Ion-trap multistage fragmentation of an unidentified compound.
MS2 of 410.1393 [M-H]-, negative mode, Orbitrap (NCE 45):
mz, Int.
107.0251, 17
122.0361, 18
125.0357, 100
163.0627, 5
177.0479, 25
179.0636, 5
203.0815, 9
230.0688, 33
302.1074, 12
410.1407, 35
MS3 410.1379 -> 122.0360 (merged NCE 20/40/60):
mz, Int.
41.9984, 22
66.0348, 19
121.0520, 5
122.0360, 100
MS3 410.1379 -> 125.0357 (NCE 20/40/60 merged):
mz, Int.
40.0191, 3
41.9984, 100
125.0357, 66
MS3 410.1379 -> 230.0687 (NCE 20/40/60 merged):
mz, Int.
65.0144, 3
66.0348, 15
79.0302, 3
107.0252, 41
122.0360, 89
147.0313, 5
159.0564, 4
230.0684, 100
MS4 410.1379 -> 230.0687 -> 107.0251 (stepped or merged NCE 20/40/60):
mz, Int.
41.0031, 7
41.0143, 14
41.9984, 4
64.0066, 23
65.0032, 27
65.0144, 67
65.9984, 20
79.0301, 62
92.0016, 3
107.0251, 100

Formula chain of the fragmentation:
C21H21ClN5O2- -(C16H17ClN2O)-> C5H4N3O-
C21H21ClN5O2- -(C11H13Cl)-> C10H8N5O2- -(C5H5N3O)-> C5H3N2O-
{"formula": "C21H22ClN5O2", "smiles": "Cc1cc(NC(=O)C2(c3ccc(Cl)cc3)CCCC2)n(-c2nc(=O)cc(C)[nH]2)n1"}
